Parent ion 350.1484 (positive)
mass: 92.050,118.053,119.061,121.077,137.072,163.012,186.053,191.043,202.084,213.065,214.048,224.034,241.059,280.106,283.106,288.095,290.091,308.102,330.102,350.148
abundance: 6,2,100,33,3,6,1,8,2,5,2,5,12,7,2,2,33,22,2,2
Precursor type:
[M+H]+
Uncharged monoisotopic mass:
349.1402
Formula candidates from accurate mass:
C10H25FN3O7P (-0.8 ppm), C18H18F3N3O (+2.7 ppm), C18H21F2N3S (-3.7 ppm), C12H20FN5O6 (+3.9 ppm), C14H25Cl2N5O (-7.1 ppm); 62 CHNOPSFCl formulas within 10 ppm
Formula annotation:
C18H18F3N3O
Top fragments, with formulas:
308.102 C15H13F3N3O+; 290.091 C15H11F3N3+; 280.106 C14H13F3N3+; 119.061 C7H7N2+
Top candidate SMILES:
CC(C)N(C(=O)c1ccnc(C2CC2)n1)c1cccc(C(F)(F)F)c1
Identified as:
2-cyclopropyl-N-(propan-2-yl)-N-[3-(trifluoromethyl)phenyl]pyrimidine-4-carboxamide
Which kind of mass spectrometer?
Bruker timsTOF Pro 2
CE:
40 eV
CCS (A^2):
177.6
